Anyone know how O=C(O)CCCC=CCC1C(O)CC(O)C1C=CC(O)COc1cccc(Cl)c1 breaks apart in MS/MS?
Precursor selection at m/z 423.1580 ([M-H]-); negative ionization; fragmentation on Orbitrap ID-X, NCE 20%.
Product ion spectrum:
[126.9950,83]
[215.1436,7]
[219.1027,5]
[233.1176,12]
[259.1326,25]
[277.1434,5]
[295.1537,33]
[379.1295,10]
[423.1566,100]
